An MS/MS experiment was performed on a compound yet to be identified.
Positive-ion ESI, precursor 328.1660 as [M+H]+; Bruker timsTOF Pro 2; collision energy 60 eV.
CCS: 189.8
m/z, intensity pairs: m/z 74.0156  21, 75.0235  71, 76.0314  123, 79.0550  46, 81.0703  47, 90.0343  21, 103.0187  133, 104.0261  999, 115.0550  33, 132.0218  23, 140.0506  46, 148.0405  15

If [M+H]+ is correct, the neutral compound is 328.1660 - 1.0073 = 327.1587 Da.
Of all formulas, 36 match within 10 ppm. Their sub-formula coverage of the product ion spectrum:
C18H21N3O3 +1.3 ppm, 100%
C15H22FN3O4 -2.2 ppm, 100%
C11H18FN9O2 +6.0 ppm, 100%
The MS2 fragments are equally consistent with C18H21N3O3 and with C15H22FN3O4; C18H21N3O3 is the formula (+1.3 ppm, RDBE 10).
So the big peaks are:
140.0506 C10H6N+, loss of C8H16N2O3
103.0187 C7H3O+, loss of C11H19N3O2
81.0703 C6H9+, loss of C12H13N3O3
79.0550 C6H7+, loss of C12H15N3O3
76.0314 C6H4+, loss of C12H18N3O3
75.0235 C6H3+, loss of C12H19N3O3
Here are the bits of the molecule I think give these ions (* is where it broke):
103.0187 *C(=O)c1ccc(*)cc1
81.0703 *CC1(C*)CCC1
76.0314 *c1ccc(*)cc1
75.0235 *c1ccc(*)cc1
Final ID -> O=C(NCC1(CO)CCC1)c1ccc(-c2nc(C3CC3)no2)cc1 | C18H21N3O3
